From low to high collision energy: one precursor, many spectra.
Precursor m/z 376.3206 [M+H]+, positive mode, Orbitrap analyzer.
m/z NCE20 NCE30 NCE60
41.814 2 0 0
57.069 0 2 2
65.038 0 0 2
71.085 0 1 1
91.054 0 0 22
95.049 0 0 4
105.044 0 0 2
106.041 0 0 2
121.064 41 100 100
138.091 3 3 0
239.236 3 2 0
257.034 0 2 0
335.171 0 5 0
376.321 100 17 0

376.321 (C24H42NO2+) dominates at low energy and 121.064 (C8H9O+) at high energy.
{"fragments": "121.064 C8H9O+; 91.054 C7H7+", "formula": "C24H41NO2", "class": "Phenol ethers", "np_class": "Fatty acids / Fatty amides / N-acyl amines", "smiles": "CCCCCCCCCCCCCCCC(=O)NCc1cccc(OC)c1", "name": "N-(3-Methoxybenzyl)palmitamide", "main_genus": "Lepidium"}
